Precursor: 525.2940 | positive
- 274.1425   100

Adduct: [2M+Na]+
Neutral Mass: 251.1521
Formula: C14H21NO3
Instrument: Bruker timsTOF Pro 2
Collision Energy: 20/40/60 eV combined
Ccs: 233.6
